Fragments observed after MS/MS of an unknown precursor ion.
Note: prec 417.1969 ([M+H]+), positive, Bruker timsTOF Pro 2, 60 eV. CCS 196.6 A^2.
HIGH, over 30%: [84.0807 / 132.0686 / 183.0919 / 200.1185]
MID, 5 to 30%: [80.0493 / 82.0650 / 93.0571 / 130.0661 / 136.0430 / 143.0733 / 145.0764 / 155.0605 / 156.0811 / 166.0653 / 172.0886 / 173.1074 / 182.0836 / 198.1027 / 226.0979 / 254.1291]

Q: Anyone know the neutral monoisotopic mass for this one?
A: 416.1882
Q: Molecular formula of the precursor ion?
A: C21H29N4O3S+
Q: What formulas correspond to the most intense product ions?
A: 254.1291 C15H16N3O+, 226.0979 C13H12N3O+, 200.1185 C12H14N3+, 183.0919 C12H11N2+, 166.0653 C12H8N+, 84.0807 C5H10N+, 82.0650 C5H8N+, 80.0493 C5H6N+
Q: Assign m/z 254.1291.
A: C15H16N3O+
Q: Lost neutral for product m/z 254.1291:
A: C6H13NO2S
Q: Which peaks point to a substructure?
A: 84.0807 = tetrahydropyridinium (piperidine type)
Q: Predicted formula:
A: C21H28N4O3S
Q: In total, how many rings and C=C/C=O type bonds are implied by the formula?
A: 10
Q: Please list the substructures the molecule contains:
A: amide; sulfonamide; benzene ring; piperidine; pyrazole
Q: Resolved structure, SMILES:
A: CCCS(=O)(=O)N1CCC(C(=O)Nc2c3c(nn2-c2ccccc2)CCC3)CC1
